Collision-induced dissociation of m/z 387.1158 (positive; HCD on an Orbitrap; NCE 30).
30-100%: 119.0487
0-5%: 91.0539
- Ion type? [M+H]+
- Which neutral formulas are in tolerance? C23H18N2O2S (-1.0 ppm), C14H24ClFN2O5S (+1.7 ppm), C14H18F4N2O6 (-4.1 ppm); 76 CHNOPSFCl formulas within 5 ppm
- Empirical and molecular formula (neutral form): C23H18N2O2S
- Structure, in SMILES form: Cc1ccc(C(=O)CSc2nccn(-c3cccc4ccccc34)c2=O)cc1
